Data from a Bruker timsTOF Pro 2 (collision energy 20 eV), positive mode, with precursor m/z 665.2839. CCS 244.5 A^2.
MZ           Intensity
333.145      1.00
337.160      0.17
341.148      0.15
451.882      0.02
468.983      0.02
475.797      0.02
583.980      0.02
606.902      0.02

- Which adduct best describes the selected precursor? [2M+H]+
- Neutral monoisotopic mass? 332.1372
- Elemental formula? C17H20N2O5
- Annotate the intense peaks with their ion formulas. 333.145 C17H21N2O5+
